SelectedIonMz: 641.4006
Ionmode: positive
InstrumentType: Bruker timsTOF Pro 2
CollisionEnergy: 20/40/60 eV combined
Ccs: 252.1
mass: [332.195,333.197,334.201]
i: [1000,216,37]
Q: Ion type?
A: [2M+Na]+
Q: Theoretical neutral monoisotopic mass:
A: 309.2052
Q: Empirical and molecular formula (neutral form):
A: C16H27N3O3
Q: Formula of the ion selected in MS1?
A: C32H54N6NaO6+
Q: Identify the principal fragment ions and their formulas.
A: 332.195 C16H27N3NaO3+
